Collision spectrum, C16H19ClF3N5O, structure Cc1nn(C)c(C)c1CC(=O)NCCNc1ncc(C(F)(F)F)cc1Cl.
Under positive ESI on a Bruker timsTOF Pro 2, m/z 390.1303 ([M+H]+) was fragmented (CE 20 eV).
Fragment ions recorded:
- 123.092 -> 10
- 151.087 -> 2 C8H11N2O+
- 194.129 -> 13 C10H16N3O+
- 223.025 -> 4 C8H7ClF3N2+
- 350.119 -> 3 C16H18ClFN5O+
- 370.125 -> 100 C16H19ClF2N5O+
- 390.131 -> 72 C16H20ClF3N5O+
